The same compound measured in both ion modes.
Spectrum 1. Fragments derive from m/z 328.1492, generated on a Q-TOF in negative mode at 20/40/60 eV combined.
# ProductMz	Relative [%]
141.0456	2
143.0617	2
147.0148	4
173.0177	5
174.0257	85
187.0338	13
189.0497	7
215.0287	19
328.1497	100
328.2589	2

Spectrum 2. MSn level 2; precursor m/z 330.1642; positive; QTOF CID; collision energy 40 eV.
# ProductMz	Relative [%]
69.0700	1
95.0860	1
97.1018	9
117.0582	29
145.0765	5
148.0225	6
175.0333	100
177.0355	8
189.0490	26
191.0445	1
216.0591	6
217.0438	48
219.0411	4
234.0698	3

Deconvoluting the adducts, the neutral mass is 329.1565 from 328.1492 as [M-H]-, 329.1569 from 330.1642 as [M+H]+.
Q: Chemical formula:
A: C18H23N3OS
Q: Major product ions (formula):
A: from the [M+H]+ precursor, 217.0438 C11H9N2OS+, 216.0591 C11H10N3S+, 189.0490 C10H9N2S+, 175.0333 C9H7N2S+, 97.1018 C7H13+
Q: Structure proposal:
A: CC1CCCCC1NC(=O)CSc1nc(-c2ccccc2)c[nH]1
